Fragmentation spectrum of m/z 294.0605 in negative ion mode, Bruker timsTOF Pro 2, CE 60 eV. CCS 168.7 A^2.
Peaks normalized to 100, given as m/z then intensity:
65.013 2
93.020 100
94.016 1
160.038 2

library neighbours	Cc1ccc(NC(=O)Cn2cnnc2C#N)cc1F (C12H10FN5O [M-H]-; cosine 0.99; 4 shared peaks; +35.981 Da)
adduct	[M-H]-
formula	C12H8F3N5O
groups	amide; nitrile; benzene ring; trifluoromethyl
smiles	n1(CC(=O)Nc2ccc(C(F)(F)F)cc2)cnnc1C#N
